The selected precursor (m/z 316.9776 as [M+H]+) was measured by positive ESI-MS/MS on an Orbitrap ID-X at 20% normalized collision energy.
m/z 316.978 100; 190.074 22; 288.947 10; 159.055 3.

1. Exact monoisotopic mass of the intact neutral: 315.9709
2. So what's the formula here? C10H9IN2O2
3. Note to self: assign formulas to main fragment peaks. 288.947 C8H6IN2O2+, 190.074 C10H10N2O2+
4. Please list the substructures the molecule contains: ester, methoxy, benzene ring, pyrazole
5. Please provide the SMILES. COC(=O)c1ccc2c(I)n(C)nc2c1
